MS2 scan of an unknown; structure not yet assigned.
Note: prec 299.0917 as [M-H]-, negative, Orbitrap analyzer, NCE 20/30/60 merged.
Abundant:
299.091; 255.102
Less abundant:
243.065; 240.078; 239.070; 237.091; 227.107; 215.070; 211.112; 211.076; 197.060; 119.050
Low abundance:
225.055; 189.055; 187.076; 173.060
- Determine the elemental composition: C17H16O5
- Which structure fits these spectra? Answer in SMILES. Cc1cc(O)c(C)c2c1Oc1c(C)c(O)cc(C)c1C(=O)O2
